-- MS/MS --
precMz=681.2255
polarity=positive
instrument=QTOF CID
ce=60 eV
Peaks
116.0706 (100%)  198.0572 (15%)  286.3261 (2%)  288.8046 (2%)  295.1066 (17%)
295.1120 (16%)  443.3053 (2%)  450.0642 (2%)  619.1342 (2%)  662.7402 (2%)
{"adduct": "[2M+H]+", "neutral_mass": "340.1093", "formula": "C15H20N2O5S", "precursor_ion": "C30H41N4O10S2+", "name": "(2R)-1-{3-[4-(methylsulfamoyl)phenyl]propanoyl}pyrrolidine-2-carboxylic acid", "smiles": "CNS(=O)(=O)c1ccc(CCC(=O)N2CCCC2C(=O)O)cc1"}
